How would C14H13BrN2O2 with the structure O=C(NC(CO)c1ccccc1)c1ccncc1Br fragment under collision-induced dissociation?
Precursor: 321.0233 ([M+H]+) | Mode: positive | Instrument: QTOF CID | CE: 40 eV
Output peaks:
```
78.0345; 7
79.0424; 10
106.0663; 6
156.9530; 16
157.9606; 100
172.9715; 13
195.0924; 8
200.9664; 92
```
